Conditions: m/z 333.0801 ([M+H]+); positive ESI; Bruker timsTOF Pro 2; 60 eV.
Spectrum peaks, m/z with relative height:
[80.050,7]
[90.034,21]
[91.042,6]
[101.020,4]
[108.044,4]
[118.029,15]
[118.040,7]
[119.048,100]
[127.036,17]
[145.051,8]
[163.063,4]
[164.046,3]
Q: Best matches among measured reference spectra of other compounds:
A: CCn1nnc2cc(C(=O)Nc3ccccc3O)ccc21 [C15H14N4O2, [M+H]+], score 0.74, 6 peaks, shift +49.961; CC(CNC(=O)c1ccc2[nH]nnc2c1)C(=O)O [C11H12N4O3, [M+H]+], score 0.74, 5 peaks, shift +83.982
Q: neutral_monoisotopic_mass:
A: 332.0721
Q: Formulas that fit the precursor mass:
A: C16H14FN2O3P (+0.7 ppm), C15H10F2N4O3 (+2.2 ppm), C9H12F4N4O5 (-4.7 ppm), C14H14F2O7 (+6.2 ppm), C13H20Cl2F2O3 (-8.8 ppm); 87 CHNOPSFCl formulas within 10 ppm
Q: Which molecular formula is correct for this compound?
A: C15H10F2N4O3
Q: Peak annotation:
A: 145.051 C7H5N4+, 127.036 C7H5F2+, 118.040 C6H4N3+
Q: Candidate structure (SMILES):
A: O=C(NC(C(=O)O)c1cc(F)ccc1F)c1ccc2[nH]nnc2c1
